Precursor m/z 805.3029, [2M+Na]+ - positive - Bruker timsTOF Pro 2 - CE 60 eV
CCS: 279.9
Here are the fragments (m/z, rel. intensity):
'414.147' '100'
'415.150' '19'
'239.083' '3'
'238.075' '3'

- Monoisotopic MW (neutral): 391.1566
- Predicted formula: C19H25N3O4S
- 2D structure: Cc1nn(CC(C)C)c(C)c1S(=O)(=O)N1CCC(C(=O)O)c2ccccc21
